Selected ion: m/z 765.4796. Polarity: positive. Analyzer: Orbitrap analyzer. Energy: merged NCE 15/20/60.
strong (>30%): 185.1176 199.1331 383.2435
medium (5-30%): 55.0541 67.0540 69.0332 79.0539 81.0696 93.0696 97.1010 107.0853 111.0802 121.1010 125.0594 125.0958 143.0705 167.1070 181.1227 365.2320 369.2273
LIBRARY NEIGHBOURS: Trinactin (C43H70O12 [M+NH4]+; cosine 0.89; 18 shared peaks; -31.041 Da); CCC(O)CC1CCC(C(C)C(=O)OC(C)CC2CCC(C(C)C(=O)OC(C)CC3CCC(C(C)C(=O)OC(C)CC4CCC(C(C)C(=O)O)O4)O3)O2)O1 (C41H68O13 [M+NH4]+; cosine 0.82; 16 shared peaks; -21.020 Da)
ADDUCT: [M+H]+
FORMULA: C42H68O12
CLASS: Macrolides and analogues
NP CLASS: Polyketides > Polyethers
SMILES: CCC1CC2CCC(O2)C(C)C(=O)OC(C)CC2CCC(O2)C(C)C(=O)OC(CC)CC2CCC(O2)C(C)C(=O)OC(C)CC2CCC(O2)C(C)C(=O)O1
NAME: Dinactin
MAIN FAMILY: Streptomycetaceae
